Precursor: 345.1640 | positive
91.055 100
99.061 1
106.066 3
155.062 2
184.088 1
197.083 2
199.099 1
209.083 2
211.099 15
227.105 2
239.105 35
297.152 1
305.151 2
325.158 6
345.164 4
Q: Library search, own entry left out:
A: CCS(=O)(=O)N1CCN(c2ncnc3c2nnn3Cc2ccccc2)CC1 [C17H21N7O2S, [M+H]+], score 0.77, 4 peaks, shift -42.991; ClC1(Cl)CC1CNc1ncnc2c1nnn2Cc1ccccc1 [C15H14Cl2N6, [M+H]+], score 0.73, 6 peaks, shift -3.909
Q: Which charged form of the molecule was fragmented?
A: [M+H]+
Q: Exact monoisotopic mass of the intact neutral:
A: 344.1561
Q: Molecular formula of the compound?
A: C17H18F2N6
Q: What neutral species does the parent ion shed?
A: FH (hydrogen fluoride) to 325.158
Q: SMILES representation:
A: FC1(F)CCCC1CNc1ncnc2c1nnn2Cc1ccccc1
Q: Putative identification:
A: 3-benzyl-N-[(2,2-difluorocyclopentyl)methyl]-3H-[1,2,3]triazolo[4,5-d]pyrimidin-7-amine
Q: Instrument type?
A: Bruker timsTOF Pro 2
Q: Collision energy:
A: 40 eV
Q: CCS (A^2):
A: 180.6
